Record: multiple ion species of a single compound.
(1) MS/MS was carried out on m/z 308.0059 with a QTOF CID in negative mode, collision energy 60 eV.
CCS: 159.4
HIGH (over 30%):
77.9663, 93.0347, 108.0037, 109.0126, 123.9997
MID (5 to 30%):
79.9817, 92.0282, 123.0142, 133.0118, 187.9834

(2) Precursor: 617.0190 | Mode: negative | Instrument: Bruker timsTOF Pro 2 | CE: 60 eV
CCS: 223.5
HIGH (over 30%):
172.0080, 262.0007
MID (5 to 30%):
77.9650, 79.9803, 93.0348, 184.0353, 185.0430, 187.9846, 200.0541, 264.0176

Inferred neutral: 309.0132 from 308.0059 as [M-H]-, 309.0131 from 617.0190 as [2M-H]-
1. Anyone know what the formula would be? C13H11NO4S2
2. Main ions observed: from the [M-H]- precursor, 123.9997 C6H4OS-; 109.0126 C6H5S-; 108.0037 C6H4S-; 93.0347 C6H5O-; 77.9663 NO2S-
3. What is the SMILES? NS(=O)(=O)c1ccc(Sc2ccccc2C(=O)O)cc1
